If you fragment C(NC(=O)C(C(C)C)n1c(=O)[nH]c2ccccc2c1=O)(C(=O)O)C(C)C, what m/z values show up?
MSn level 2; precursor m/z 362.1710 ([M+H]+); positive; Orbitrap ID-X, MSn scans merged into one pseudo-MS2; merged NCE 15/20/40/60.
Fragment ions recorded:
strong (>30%): 90.034 146.024 163.050 217.097 245.092
medium (5-30%): 55.054 72.081 118.086
